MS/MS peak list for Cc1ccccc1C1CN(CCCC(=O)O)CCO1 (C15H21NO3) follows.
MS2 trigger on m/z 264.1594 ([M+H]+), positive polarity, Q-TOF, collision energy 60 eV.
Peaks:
MZ         height     Annotation
91.055     774        C7H7+
105.071    370        C8H9+
115.055    999        C9H7+
117.071    645        C9H9+
128.063    255        C10H8+
130.066    856        C9H8N+
131.074    589        C9H9N+
144.082    604        C10H10N+
CCS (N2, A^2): 162.7
